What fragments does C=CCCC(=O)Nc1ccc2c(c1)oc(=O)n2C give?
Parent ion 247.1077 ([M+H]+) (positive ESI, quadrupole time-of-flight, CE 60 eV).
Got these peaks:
strong (>30%): 163.0514 [C8H7N2O2+] 93.0575 92.0501 [C6H6N+] 91.0423 [C6H5N+] 80.0499 [C5H6N+] 65.0394 [C5H5+]
medium (5-30%): 121.0771 [C7H9N2+] 119.0609 [C7H7N2+] 108.0452 [C6H6NO+] 94.0652 90.0346 [C6H4N+] 77.0390 [C6H5+]
Collision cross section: 158.4
